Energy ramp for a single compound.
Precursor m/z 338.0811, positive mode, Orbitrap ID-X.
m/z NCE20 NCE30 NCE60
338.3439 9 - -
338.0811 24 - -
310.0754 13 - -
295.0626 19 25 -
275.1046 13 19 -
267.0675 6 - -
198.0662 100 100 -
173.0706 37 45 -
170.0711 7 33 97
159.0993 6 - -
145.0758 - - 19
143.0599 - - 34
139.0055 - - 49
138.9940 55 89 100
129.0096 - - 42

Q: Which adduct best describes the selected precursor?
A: [M+H]+
Q: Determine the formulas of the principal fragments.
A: 138.9940 C7H4ClO+
Q: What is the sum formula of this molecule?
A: C17H12ClN5O
Q: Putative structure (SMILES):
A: Cc1ccc(-n2nnnc2C(C#N)C(=O)c2cccc(Cl)c2)cc1
